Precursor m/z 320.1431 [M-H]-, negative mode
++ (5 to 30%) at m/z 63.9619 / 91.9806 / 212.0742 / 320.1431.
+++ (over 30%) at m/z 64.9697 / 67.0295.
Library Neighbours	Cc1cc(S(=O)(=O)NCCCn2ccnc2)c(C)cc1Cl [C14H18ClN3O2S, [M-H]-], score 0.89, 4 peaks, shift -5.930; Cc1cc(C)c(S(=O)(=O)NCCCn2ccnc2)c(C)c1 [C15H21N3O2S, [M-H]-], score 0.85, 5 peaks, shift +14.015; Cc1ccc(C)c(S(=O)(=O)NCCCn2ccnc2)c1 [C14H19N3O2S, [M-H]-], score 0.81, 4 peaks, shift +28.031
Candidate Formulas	C11H24ClN7S (+0.4 ppm), C11H23F4N3OS (+1.8 ppm), C16H23N3O2S (-2.2 ppm), C10H22F3N3O5 (-2.4 ppm), C8H22ClF2N7O2 (+3.8 ppm); 16 CHNOPSFCl formulas within 5 ppm
Formula	C16H23N3O2S
Fragments	67.0295 C3H3N2-; 64.9697 HO2S-; 63.9619 O2S-
Smiles	Cc1cc(C)c(C)c(S(=O)(=O)NCCCn2ccnc2)c1C
Instrument	Orbitrap ID-X
Collision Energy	45% (normalized)
